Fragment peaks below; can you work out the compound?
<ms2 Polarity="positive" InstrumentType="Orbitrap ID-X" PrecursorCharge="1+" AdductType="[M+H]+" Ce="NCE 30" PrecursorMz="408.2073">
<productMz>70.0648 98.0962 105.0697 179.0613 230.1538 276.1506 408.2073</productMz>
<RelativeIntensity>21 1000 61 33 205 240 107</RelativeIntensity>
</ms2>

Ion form [M+H]+; neutral M computed as 408.2073 - 1.0073 = 407.2000.
Candidates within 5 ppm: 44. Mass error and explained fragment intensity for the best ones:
C19H27ClFN7 -0.1 ppm, 100%
C14H24F3N9O2 -1.2 ppm, 100%
C24H26FN3O2 -2.2 ppm, 100%
Explained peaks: C24H26FN3O2 ties C19H27ClFN7. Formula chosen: C24H26FN3O2 (-2.2 ppm, RDBE 13).
Observed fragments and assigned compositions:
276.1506 C15H19FN3O+, loss of C9H8O
230.1538 C15H20NO+, loss of C9H7FN2O
179.0613 C9H8FN2O+, loss of C15H19NO
105.0697 C8H9+, loss of C16H18FN3O2
98.0962 C6H12N+, loss of C18H15FN2O2
Likely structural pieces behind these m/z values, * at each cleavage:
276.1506 *N1CCC(Cn2c(C)nc3cc(F)ccc3c2=O)CC1
230.1538 *CC1CCN(C(=O)Cc2cccc(C)c2)CC1
179.0613 *n1c(C)nc2cc(F)ccc2c1=O
105.0697 *Cc1cccc(C)c1
Correct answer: Cc1cccc(CC(=O)N2CCC(Cn3c(C)nc4cc(F)ccc4c3=O)CC2)c1 with formula C24H26FN3O2
Heads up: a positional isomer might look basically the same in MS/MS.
